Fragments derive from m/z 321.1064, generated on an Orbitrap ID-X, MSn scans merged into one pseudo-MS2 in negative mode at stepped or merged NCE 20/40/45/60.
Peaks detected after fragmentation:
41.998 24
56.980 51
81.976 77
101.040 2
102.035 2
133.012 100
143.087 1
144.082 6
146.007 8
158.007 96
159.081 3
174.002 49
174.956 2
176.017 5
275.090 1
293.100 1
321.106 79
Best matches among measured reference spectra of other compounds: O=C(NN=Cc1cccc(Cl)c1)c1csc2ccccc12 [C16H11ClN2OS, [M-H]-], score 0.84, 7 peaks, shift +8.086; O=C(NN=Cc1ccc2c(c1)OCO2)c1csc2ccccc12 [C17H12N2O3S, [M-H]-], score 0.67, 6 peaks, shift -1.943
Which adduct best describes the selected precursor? [M-H]-
Exact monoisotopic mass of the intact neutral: 322.1140
Possible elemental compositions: C18H20ClFO2 (+0.3 ppm), C19H18N2OS (-1.0 ppm), C11H20ClFN6S (-1.8 ppm), C14H21F2O4P (-2.7 ppm), C12H20F5O2P (+4.9 ppm); 29 CHNOPSFCl formulas within 5 ppm
Neutral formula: C19H18N2OS
Key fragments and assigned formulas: 176.017 C9H6NOS-, 174.002 C9H4NOS-, 158.007 C9H4NS-, 146.007 C8H4NS-, 144.082 C10H10N-, 133.012 C8H5S-, 41.998 CNO-
Enter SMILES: Cc1cc(C)c(C=NNC(=O)c2csc3ccccc23)c(C)c1
